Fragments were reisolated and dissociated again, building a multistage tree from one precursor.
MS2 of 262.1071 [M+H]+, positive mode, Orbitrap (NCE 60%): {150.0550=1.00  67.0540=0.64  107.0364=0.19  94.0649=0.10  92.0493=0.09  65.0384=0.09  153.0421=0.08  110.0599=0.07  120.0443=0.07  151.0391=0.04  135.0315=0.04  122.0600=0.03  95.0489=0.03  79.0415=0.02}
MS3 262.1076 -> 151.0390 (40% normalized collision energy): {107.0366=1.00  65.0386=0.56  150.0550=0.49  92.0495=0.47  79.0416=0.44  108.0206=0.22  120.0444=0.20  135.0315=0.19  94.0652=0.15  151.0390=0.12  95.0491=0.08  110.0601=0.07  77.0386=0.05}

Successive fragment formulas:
C14H16NO4+ -(C6H9NO)-> C8H7O3+
Molecular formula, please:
C14H15NO4
Suggested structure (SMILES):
COc1cc(NC(=O)C2CC=CC2)ccc1C(=O)O
Annotated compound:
4-(cyclopent-3-ene-1-amido)-2-methoxybenzoic acid
